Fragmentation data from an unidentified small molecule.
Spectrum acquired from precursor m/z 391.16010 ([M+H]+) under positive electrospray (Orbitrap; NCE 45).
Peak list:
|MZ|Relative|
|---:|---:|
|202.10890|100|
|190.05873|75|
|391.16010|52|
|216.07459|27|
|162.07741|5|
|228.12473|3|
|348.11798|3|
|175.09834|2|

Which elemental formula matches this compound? C17H17F3N8. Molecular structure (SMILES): FC(F)(F)c1ccnc(N2CCN(c3ncnc4c3ncn4C3CC3)CC2)n1.
